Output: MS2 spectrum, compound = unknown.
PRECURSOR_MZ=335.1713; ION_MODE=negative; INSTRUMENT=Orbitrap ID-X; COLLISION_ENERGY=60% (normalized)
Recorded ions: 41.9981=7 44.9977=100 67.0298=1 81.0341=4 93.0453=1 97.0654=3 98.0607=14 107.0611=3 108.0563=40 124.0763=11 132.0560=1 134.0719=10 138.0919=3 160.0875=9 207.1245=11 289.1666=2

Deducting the [M+HCOO]- adduct from the precursor gives 335.1713 - 44.9982 = 290.1731 Da.
Exam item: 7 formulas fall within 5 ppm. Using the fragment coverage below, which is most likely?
C10H23ClN8 -1.1 ppm, 85%
C8H19FN10O +1.3 ppm, 95%
C15H22N4O2 -4.1 ppm, 100%
C13H21F3N4 +4.4 ppm, 95%
With C15H22N4O2, the peak at m/z 289.1666 becomes C15H21N4O2-; with C13H21F3N4 it stays unassigned.
Fragments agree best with C15H22N4O2, which has 7 rings plus double bonds and a -4.1 ppm error.
Going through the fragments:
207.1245 C10H15N4O-, loss of C6H8O3
160.0875 C9H10N3-, loss of C7H13NO4
134.0719 C7H8N3-, loss of C9H15NO4
124.0763 C7H10NO-, loss of C9H13N3O3
108.0563 C5H6N3-, loss of C11H17NO4
98.0607 C5H8NO-, loss of C11H15N3O3
41.9981 CNO-, loss of C15H23N3O3; cyanate
Fragment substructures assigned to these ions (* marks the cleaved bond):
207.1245 *NC1CCOCC1Nc1ccnc(C)n1
134.0719 *CC(*)Nc1ccnc(C)n1
124.0763 *CC(*)NC(=O)C1CC1C
108.0563 *Nc1ccnc(C)n1
Everything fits Cc1nccc(NC2COCCC2NC(=O)C2CC2C)n1, a C15H22N4O2 molecule.
